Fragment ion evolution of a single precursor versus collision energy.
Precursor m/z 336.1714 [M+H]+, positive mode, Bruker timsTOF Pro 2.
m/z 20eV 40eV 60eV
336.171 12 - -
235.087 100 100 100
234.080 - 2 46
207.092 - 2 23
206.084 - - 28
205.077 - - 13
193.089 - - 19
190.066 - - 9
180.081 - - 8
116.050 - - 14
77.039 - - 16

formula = C20H21N3O2
smiles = N#Cc1ccccc1CNc1ccccc1C(=O)N1CCCC1CO
